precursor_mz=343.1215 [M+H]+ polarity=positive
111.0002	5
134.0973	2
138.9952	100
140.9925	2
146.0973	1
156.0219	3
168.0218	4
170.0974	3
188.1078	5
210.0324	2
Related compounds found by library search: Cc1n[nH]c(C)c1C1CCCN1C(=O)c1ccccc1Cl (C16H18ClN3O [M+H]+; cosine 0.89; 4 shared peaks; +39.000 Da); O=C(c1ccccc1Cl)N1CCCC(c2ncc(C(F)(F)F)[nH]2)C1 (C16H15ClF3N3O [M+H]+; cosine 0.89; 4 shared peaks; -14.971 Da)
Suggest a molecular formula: C19H19ClN2O2
Which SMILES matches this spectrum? O=C(CCNC(=O)c1ccccc1Cl)Nc1ccc2c(c1)CCC2
Instrument: Bruker timsTOF Pro 2
Collision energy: 40 eV
Collision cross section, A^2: 187.4
